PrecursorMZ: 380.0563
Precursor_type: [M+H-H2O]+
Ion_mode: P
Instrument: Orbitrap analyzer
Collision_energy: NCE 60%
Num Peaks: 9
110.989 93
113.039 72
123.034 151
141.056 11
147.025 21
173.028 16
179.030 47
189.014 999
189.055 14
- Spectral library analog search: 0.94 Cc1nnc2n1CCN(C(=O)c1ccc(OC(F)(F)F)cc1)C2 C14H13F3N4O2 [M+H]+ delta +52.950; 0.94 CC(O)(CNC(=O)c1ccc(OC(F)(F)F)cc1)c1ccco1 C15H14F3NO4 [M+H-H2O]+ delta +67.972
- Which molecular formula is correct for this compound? C18H14F3NO4S
- SMILES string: O=C(NCC(O)c1ccc(-c2cccs2)o1)c1ccc(OC(F)(F)F)cc1
